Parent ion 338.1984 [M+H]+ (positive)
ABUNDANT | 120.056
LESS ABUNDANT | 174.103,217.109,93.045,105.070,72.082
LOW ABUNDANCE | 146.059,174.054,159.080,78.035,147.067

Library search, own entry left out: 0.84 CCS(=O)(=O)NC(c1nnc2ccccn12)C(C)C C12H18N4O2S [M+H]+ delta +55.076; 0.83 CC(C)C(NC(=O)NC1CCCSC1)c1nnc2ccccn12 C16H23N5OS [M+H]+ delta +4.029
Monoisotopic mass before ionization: 337.1903
Identify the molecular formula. C19H23N5O
What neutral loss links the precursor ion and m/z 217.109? C8H11N
Degree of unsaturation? 11
Proposed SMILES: Cc1ccc(CNC(=O)NC(c2nnc3ccccn23)C(C)C)cc1
Exam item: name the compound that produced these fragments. 3-(2-methyl-1-{[1,2,4]triazolo[4,3-a]pyridin-3-yl}propyl)-1-[(4-methylphenyl)methyl]urea
Which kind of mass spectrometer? Bruker timsTOF Pro 2
Which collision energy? 40 eV
CCS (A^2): 183.6
